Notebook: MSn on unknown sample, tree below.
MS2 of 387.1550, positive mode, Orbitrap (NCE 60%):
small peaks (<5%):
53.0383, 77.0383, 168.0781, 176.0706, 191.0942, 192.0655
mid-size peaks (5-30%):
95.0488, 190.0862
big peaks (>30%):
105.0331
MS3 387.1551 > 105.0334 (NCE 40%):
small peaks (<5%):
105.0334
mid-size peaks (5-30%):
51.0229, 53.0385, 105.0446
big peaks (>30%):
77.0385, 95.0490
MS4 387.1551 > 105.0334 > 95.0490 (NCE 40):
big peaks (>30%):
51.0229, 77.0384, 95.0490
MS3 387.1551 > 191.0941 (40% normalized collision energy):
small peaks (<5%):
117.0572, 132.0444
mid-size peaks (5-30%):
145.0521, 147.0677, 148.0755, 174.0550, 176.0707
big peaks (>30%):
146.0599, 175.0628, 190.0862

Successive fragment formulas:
C20H23N2O6+ -(C13H18N2O5)-> C7H5O+
C20H23N2O6+ -(C9H10NO4)-> C11H13NO2+
Question: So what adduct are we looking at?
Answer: [M+H]+
Question: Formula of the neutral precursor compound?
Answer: C20H22N2O6
Question: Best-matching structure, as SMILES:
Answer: COc1cc(N2CC(CNC(=O)c3ccccc3)OC2=O)cc(OC)c1OC
